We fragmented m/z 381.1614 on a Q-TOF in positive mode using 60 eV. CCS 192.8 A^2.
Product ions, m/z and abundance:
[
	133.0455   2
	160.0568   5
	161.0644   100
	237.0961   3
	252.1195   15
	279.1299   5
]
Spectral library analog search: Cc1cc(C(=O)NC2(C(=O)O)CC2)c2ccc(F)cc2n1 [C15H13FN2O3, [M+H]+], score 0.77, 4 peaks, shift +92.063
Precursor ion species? [M+H]+
Determine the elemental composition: C22H21FN2O3
Precursor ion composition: C22H22FN2O3+
Identify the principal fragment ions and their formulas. 279.1299 C18H16FN2+, 161.0644 C10H8FN+, 160.0568 C10H7FN+
Please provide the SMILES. CCOC(=O)C(Cc1ccccc1)NC(=O)c1cc(C)nc2cc(F)ccc12
